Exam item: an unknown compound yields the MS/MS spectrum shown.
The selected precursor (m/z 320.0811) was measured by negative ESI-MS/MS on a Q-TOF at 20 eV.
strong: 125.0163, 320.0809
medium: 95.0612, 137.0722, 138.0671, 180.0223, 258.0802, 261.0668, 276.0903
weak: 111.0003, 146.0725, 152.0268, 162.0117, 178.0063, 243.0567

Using [M-H]-, the arithmetic 320.0811 + 1.0073 gives 321.0884 Da for M.
Searched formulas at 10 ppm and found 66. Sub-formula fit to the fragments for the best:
C10H13F2N5O5 -0.3 ppm, 100%
C15H16ClN3O3 +1.1 ppm, 100%
C14H16N3O4P +1.7 ppm, 100%
Coverage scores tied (C15H16ClN3O3, C10H13F2N5O5); formula set to C15H16ClN3O3 (+1.1 ppm, RDBE 9).
MS2 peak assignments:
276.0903 C14H15ClN3O-, loss of carbon dioxide (CO2)
258.0802 C14H13ClN3-, loss of CH2O3
180.0223 C9H7ClNO-, loss of C6H8N2O2
178.0063 C9H5ClNO-, loss of C6H10N2O2
146.0725 C8H8N3-, loss of C7H7ClO3
138.0671 C6H8N3O-, loss of C9H7ClO2
137.0722 C7H9N2O-, loss of C8H6ClNO2
125.0163 C7H6Cl-, loss of C8H9N3O3
95.0612 C5H7N2-, loss of C10H8ClNO3
Q: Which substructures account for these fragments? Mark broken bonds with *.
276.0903 *CN(Cc1ccc(Cl)cc1)C(=O)c1cc(C)n(C)n1
138.0671 *N(*)C(=O)c1cc(C)n(C)n1
125.0163 *Cc1ccc(Cl)cc1
95.0612 *c1cc(C)n(C)n1
On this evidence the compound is 2-{N-[(4-chlorophenyl)methyl]-1-(1,5-dimethyl-1H-pyrazol-3-yl)formamido}acetic acid (C15H16ClN3O3), SMILES Cc1cc(C(=O)N(CC(=O)O)Cc2ccc(Cl)cc2)nn1C.
